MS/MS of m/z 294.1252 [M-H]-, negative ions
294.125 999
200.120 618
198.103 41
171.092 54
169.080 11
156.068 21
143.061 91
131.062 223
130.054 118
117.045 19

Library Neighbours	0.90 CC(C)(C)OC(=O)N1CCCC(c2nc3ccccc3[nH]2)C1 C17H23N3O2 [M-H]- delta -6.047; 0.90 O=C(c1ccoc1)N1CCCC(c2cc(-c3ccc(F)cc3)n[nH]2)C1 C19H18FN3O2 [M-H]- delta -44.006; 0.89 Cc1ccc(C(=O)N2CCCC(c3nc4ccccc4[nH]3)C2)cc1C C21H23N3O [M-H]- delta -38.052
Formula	C17H17N3O2
Precursor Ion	C17H16N3O2-
Smiles	O=C(c1ccoc1)N1CCCC(c2nc3ccccc3[nH]2)C1
Instrument	Bruker timsTOF Pro 2
Collision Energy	20/40/60 eV combined
Ccs	171.2
